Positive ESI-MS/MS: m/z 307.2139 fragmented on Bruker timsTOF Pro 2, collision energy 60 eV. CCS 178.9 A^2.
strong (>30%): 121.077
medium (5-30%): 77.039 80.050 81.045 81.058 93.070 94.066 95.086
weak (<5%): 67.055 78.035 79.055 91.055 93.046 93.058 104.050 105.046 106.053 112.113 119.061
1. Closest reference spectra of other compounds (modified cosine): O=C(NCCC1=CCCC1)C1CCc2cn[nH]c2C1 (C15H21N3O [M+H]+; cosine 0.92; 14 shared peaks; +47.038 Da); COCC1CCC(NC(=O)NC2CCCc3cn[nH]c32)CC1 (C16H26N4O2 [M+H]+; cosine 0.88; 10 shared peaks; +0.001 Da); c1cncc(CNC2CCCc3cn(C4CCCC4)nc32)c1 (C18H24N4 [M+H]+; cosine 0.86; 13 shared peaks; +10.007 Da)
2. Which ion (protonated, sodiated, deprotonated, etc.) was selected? [M+H]+
3. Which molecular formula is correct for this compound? C16H26N4O2
4. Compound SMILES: COCC1CCC(NC(=O)NC2CCc3cn[nH]c3C2)CC1
